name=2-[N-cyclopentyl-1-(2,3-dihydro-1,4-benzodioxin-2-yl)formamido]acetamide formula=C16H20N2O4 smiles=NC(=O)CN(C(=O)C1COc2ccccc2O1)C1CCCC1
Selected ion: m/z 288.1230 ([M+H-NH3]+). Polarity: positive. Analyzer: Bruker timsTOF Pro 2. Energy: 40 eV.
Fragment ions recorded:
mz,intensity,formula
69.070,3,C5H9+
77.038,4,C6H5+
79.054,4,C6H7+
98.097,10,C6H12N+
107.050,24,C7H7O+
109.028,2,C6H5O2+
135.045,100,C8H7O2+
CCS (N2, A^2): 161.1
